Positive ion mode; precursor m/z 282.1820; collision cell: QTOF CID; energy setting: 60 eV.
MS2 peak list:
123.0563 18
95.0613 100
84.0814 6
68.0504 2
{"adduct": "[M+H]+", "neutral_mass": "281.1739", "fragments": "123.0563 C6H7N2O+, 95.0613 C5H7N2+, 84.0814 C5H10N+", "formula": "C14H23N3O3", "groups": "amide; methoxy; morpholine; pyrazole", "smiles": "COCC1CN(C(=O)Cc2ccnn2C)CC(C)(C)O1"}
